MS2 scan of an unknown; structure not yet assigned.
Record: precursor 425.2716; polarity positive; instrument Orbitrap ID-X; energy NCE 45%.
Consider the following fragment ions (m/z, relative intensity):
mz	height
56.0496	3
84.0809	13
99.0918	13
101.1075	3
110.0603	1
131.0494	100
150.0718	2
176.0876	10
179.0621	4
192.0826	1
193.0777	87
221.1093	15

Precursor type [M+H]+; M(neutral) = 425.2716 - 1.0073 = 424.2643 Da.
With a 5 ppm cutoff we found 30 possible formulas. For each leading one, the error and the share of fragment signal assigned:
C25H33FN4O +1.1 ppm, 100%
C22H34F2N4O2 -1.6 ppm, 100%
C23H38FN2O2P -2.8 ppm, 100%
Coverage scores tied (C25H33FN4O, C22H34F2N4O2); formula set to C25H33FN4O (+1.1 ppm, RDBE 11).
Peak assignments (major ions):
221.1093 C12H14FN2O+, loss of C13H20N2
193.0777 C10H10FN2O+, loss of C15H24N2
176.0876 C11H11FN+, loss of C14H23N3O
131.0494 C9H7O+, loss of C16H27FN4
99.0918 C5H11N2+, loss of C20H23FN2O
84.0809 C5H10N+, loss of C20H24FN3O; tetrahydropyridinium (piperidine type)
56.0496 C3H6N+, loss of C22H28FN3O
Fragment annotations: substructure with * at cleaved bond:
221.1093 *C(=O)N1CCC(Nc2cccc(F)c2)CC1
176.0876 *CCC(CC*)Nc1cccc(F)c1
131.0494 *Cc1ccc(CC(*)=O)cc1
99.0918 *N1CCNC(C)C1
Here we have Camicinal, C25H33FN4O, whose SMILES is CC1CN(Cc2ccc(CC(=O)N3CCC(Nc4cccc(F)c4)CC3)cc2)CCN1.
